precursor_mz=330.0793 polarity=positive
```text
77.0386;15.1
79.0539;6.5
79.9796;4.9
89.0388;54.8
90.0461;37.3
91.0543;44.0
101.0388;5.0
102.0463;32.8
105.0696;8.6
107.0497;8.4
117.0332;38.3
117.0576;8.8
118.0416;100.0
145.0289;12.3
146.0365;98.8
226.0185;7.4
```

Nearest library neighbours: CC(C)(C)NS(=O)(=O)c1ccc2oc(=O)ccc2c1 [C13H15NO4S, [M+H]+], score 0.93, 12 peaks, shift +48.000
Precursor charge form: [M+H]+
Provide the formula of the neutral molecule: C17H15NO4S
Write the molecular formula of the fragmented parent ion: C17H16NO4S+
Major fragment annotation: 146.0365 C9H6O2+; 118.0416 C8H6O+; 89.0388 C7H5+
Connectivity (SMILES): CC(NS(=O)(=O)c1ccc2oc(=O)ccc2c1)c1ccccc1
Proposed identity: 2-oxo-N-(1-phenylethyl)-2H-chromene-6-sulfonamide
Which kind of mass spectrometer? Bruker timsTOF Pro 2
Collision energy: 60 eV
CCS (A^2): 172.1
